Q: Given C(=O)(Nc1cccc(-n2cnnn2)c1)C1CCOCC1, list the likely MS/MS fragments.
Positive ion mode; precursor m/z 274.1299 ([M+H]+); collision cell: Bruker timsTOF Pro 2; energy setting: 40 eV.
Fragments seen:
# abundant
117.044, 132.056, 134.072
# less abundant
67.054, 80.050, 85.065, 90.034, 105.045, 107.061, 160.051
# low abundance
92.049, 93.058, 113.058, 146.070, 170.071
Collision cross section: 174.4
